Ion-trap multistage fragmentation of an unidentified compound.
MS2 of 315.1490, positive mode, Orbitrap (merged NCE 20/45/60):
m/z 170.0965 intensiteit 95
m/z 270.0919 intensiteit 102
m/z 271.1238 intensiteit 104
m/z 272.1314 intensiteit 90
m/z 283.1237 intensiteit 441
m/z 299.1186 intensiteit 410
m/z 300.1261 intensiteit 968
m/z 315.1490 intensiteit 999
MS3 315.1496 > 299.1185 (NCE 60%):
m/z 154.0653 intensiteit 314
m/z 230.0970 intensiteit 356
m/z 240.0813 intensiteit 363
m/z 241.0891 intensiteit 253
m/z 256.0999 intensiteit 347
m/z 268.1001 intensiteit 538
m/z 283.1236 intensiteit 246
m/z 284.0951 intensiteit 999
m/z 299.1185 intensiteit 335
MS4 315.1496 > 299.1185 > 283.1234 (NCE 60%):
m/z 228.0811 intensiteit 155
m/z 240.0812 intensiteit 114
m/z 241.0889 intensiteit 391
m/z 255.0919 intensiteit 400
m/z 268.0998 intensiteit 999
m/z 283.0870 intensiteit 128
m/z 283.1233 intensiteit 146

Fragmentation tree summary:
C21H19N2O+ -(CH4)-> C20H15N2O+ -(O)-> C20H15N2+
Precursor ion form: [M+H]+. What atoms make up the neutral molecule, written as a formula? C21H18N2O. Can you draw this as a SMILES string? CN(C)c1ccc(C=C2C(=O)Nc3ccccc32)c2ccccc12. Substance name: MAZ51.
